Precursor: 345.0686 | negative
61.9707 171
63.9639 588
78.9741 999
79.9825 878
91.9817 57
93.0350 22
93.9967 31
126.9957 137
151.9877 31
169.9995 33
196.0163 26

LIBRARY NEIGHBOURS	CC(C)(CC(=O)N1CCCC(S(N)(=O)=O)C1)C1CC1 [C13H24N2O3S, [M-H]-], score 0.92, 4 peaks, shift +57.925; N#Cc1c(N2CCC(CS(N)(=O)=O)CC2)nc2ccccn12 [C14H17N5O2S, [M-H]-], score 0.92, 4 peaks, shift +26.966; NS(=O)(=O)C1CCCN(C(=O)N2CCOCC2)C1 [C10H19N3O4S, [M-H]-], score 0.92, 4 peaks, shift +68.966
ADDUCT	[M-H]-
NEUTRAL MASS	346.0754
FORMULA	C14H19ClN2O4S
FRAGMENTS	126.9957 C6H4ClO-, 79.9825 H2NO2S-, 78.9741 HNO2S-, 63.9639 O2S-, 61.9707 NOS-
GROUPS	amide; methoxy; sulfonamide; benzene ring; piperidine; aryl chloride
SMILES	c1(OC)ccc(Cl)cc1C(=O)N1CCCC(CS(N)(=O)=O)C1
NAME	[1-(5-chloro-2-methoxybenzoyl)piperidin-3-yl]methanesulfonamide
INSTRUMENT	Bruker timsTOF Pro 2
COLLISION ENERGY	60 eV
CCS	176.1
